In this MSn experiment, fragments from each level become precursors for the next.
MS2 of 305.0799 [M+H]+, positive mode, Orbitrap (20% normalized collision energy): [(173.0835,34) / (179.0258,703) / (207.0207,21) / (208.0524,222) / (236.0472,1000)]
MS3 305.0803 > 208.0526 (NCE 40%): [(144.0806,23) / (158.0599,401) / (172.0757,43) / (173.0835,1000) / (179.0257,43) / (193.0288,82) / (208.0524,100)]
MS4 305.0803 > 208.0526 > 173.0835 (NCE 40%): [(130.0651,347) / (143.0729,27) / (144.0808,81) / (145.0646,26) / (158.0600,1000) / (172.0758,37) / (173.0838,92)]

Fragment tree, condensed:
C14H14ClN4O2+ -(C3H3N3O)-> C11H11ClNO+ -(Cl)-> C11H11NO+
{"formula": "C14H13ClN4O2", "name": "N-[[5-(3-chloro-4-methoxyphenyl)furan-2-yl]methyl]-1,2,4-triazol-4-amine", "smiles": "COc1ccc(-c2ccc(CNn3cnnc3)o2)cc1Cl"}
